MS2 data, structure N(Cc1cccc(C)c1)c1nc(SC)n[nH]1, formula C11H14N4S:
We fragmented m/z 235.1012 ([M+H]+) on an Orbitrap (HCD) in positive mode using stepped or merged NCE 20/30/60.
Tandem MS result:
Minor (0-5%): 143.039
Intermediate (5-30%): 103.054; 95.049; 79.054
Dominant (30-100%): 235.101; 105.070
